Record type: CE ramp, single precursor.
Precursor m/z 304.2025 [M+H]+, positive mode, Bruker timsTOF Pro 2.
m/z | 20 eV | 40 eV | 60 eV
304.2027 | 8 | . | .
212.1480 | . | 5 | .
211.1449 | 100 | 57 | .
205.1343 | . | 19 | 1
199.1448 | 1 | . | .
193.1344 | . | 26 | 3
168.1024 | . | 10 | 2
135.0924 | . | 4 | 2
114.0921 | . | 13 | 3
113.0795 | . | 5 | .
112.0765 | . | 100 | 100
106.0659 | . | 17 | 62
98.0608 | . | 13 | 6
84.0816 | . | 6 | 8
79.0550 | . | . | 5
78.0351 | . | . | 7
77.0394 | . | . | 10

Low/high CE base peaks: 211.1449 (C11H19N2O2+) / 112.0765 (C6H10NO+).
Which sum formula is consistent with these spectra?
C17H25N3O2
Inferred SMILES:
O=C(N1CCCC1)C1(O)CCCN(CCc2ccncc2)C1
